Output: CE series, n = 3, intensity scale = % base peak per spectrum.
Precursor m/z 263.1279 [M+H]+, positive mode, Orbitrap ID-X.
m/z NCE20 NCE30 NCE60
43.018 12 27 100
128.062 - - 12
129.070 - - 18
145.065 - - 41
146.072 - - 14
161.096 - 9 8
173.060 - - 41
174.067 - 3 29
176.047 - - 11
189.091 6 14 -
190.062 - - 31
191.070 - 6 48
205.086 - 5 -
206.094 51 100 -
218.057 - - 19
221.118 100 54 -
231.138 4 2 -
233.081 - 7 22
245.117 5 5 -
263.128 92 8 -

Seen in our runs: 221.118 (C13H17O3+) tops the low-energy scan, 43.018 (C2H3O+) tops the high-energy scan.
{"fragments": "233.081 C13H13O4+; 221.118 C13H17O3+; 218.057 C12H10O4+; 206.094 C12H14O3+; 191.070 C11H11O3+; 190.062 C11H10O3+; 189.091 C12H13O2+; 176.047 C10H8O3+", "formula": "C15H18O4", "np_class": "Terpenoids > Sesquiterpenoids", "smiles": "C=C1C(=O)OC2CC(C)C3=CC(=O)C(O)C3(C)CC12", "name": "1-Dehydroperuvinine", "reported_from": "Parthenium tomentosum"}
